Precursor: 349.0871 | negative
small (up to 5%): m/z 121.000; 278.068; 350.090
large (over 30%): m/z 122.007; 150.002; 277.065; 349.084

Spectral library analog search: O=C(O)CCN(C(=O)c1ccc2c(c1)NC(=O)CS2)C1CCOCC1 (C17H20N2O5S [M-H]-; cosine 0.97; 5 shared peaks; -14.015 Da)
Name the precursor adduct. [M-H]-
Anyone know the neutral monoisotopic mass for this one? 350.0936
Deduce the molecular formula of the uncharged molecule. C16H18N2O5S
Give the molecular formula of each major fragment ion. 277.065 C13H13N2O3S-, 150.002 C7H4NOS-, 122.007 C6H4NS-
Canonical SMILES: O=C(O)CCN(CC1CCCO1)C(=O)c1ncoc1-c1cccs1
Instrument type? Bruker timsTOF Pro 2
Energy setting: stepped 20/40/60 eV
Collision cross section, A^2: 190.0
